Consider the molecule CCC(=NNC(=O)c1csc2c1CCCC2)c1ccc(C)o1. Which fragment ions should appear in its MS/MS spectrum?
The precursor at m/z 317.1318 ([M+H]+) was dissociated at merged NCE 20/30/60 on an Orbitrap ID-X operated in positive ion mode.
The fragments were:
Strong, >30% at m/z 136.0756 [C8H10NO+] 165.0368 [C9H9OS+] 317.1329 [C17H21N2O2S+].
Medium, 5-30% at m/z 53.0383 [C4H5+] 96.0441 108.0442 [C6H6NO+] 137.0419 [C8H9S+] 179.0816 [C9H11N2O2+].
